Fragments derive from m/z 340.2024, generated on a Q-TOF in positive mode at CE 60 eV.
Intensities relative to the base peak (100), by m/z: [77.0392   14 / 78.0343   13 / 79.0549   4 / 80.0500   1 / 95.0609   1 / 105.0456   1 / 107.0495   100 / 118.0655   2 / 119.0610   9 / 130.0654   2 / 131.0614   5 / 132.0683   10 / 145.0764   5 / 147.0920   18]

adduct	[M+H]+
formula	C20H25N3O2
smiles	CC(C)Oc1ccc(CC(=O)NC2CCN(c3ccccn3)C2)cc1
